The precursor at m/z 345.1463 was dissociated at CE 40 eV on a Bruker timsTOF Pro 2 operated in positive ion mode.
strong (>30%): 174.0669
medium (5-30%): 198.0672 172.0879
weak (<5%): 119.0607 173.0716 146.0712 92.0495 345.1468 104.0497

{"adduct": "[M+H]+", "formula": "C19H16N6O", "smiles": "Cn1ncc(C(=O)Nc2cnc(-c3ccccc3)nc2)c1-n1cccc1"}
